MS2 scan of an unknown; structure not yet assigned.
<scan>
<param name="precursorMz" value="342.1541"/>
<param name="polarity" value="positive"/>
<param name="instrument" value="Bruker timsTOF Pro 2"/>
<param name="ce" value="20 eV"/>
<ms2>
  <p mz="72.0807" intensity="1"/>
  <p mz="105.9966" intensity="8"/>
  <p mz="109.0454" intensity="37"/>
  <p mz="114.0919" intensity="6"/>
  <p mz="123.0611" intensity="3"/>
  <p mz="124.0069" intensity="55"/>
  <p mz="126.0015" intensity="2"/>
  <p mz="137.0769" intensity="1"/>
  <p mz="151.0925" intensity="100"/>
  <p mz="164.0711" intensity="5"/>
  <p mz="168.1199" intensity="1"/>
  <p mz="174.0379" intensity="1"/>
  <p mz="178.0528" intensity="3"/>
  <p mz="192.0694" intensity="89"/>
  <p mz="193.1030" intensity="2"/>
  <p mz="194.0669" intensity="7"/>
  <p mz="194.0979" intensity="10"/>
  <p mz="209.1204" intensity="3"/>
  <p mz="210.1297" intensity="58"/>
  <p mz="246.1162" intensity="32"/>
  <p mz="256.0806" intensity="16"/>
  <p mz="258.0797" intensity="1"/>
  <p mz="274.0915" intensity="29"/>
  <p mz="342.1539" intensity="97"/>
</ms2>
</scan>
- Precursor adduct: [M+H]+
- Formula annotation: C17H24FNO3S
- Proposed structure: CC(C)(CNC(=O)CS(=O)(=O)C1CCCC1)c1ccc(F)cc1
